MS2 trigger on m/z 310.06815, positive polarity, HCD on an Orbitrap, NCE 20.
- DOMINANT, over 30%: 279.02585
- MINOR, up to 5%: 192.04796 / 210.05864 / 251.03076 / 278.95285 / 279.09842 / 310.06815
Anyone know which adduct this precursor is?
[M+H]+
Monoisotopic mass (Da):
309.0606
Parent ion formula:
C13H16N3O2S2+
Which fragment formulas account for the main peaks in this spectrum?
279.02585 C12H11N2O2S2+; 251.03076 C11H11N2OS2+
Any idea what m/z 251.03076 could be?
C11H11N2OS2+
What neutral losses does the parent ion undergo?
CH5N (methylamine) to 279.02585
Write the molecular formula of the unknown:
C13H15N3O2S2
What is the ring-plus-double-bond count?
8
Functional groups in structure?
amide; thioether; thiophene; pyrimidine
Structure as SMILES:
CNC(=O)CSc1nc2sc3c(c2c(=O)[nH]1)CCCC3
Identify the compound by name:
N-methyl-2-[(4-oxo-5,6,7,8-tetrahydro-3H-[1]benzothiolo[2,3-d]pyrimidin-2-yl)sulfanyl]acetamide
